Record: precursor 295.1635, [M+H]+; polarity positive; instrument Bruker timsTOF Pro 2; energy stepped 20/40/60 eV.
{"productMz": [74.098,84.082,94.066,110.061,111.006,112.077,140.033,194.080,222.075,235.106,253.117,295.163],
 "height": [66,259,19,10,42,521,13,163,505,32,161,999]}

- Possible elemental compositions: C8H19FN8O3 (-0.6 ppm), C13H21F3N2O2 (+2.4 ppm), C15H28ClFS (-7.5 ppm), C8H22N8O2S (-8.2 ppm); 19 CHNOPSFCl formulas within 10 ppm
- Predicted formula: C13H21F3N2O2
- Peak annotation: 253.117 C10H16F3N2O2+, 222.075 C9H11F3NO2+, 194.080 C8H11F3NO+, 112.077 C6H10NO+, 84.082 C5H10N+
- Neutral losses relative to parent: C3H6 (propene) to 253.117
- Calc. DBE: 3
- Substructure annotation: amide; piperidine; trifluoromethyl
- Identify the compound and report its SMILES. CC(C)N(C)C(=O)C1CCCN(C(=O)CC(F)(F)F)C1
